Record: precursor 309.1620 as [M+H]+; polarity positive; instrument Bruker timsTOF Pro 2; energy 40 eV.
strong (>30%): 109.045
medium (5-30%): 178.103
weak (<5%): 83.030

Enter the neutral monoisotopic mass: 308.1536
Formula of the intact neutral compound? C16H21FN2O3
Best-matching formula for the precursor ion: C16H22FN2O3+
Identify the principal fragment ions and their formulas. 178.103 C11H13FN+, 109.045 C7H6F+
What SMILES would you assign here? CN(CCC(=O)O)C(=O)C1CCCN1Cc1ccc(F)cc1
Compound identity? 3-(1-{1-[(4-fluorophenyl)methyl]pyrrolidin-2-yl}-N-methylformamido)propanoic acid
